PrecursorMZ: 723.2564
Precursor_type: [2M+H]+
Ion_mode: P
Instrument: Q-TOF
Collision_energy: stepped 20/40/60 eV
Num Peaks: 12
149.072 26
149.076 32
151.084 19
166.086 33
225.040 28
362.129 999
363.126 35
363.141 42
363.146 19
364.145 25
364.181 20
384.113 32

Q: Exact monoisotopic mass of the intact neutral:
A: 361.1238
Q: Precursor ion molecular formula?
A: C36H35F4N6O6+
Q: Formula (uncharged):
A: C18H17F2N3O3
Q: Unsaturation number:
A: 11
Q: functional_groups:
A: urea; benzene ring; pyridine; pyrrolidine; aryl fluoride
Q: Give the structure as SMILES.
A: Cc1cnccc1CNC(=O)N1CC2Oc3c(F)ccc(F)c3OC2C1
